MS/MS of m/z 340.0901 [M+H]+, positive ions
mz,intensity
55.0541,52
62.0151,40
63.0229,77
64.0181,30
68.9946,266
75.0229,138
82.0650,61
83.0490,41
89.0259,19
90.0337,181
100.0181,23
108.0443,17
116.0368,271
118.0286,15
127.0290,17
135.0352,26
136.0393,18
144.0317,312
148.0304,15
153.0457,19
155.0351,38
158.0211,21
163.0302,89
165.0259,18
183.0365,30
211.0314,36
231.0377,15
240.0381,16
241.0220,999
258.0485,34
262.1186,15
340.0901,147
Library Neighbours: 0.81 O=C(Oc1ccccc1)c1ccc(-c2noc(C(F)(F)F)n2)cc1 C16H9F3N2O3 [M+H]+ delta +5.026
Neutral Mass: 339.0831
Formula: C15H12F3N3O3
Smiles: O=C(c1cccc(-c2noc(C(F)(F)F)n2)c1)N1C2COCC1C2
Instrument: Orbitrap ID-X, MSn scans merged into one pseudo-MS2
Collision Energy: merged NCE 20/30/40/60
